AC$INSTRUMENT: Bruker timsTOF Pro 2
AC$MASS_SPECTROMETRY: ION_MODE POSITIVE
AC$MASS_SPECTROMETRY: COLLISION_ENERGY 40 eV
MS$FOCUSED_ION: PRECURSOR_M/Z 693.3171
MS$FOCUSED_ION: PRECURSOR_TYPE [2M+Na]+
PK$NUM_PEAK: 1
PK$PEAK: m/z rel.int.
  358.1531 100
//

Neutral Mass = 335.1634
Formula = C20H21N3O2
Precursor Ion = C40H42N6NaO4+
Fragments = 358.1531 C20H21N3NaO2+
